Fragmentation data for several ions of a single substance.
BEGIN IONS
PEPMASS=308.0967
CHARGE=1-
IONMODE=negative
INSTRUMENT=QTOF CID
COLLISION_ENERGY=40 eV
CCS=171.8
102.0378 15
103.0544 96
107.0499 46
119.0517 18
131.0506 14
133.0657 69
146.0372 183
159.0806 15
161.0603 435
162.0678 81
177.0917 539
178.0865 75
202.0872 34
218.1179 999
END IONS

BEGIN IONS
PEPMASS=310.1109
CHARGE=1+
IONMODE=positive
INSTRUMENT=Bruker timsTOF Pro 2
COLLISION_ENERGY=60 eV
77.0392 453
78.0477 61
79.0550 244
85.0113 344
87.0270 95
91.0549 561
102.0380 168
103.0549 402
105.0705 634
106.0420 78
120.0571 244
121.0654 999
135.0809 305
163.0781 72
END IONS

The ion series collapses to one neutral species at 309.1040 from 308.0967 as [M-H]-; 309.1036 from 310.1109 as [M+H]+.
{"formula": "C15H19NO4S", "fragments": "from the [M-H]- precursor, 218.1179 C13H16NO2-; 162.0678 C10H10O2-; 161.0603 C10H9O2-; 146.0372 C9H6O2-; 103.0544 C8H7-", "smiles": "COc1cccc(CCC(=O)NC2(C(=O)O)CCSC2)c1"}
